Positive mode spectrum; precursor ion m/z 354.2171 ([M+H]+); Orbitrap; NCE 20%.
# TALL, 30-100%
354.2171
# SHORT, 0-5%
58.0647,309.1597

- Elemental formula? C21H27N3O2
- In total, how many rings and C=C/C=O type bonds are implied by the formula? 10
- Candidate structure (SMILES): CN(C)CC1CN(C(=O)c2ccc3ccccc3n2)CC12CCOCC2
- Exam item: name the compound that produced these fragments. {4-[(dimethylamino)methyl]-8-oxa-2-azaspiro[4.5]dec-2-yl}(2-quinolyl)methanone
